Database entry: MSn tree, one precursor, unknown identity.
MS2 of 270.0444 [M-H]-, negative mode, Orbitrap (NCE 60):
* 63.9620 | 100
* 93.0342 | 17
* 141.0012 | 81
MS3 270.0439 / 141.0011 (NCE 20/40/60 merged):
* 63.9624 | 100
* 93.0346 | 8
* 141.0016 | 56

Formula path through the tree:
C11H12NO5S-, minus C5H7NO3 gives C6H5O2S-
Formula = C11H13NO5S
Smiles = C1(C(=O)O)CC(O)CN1S(=O)(=O)c1ccccc1
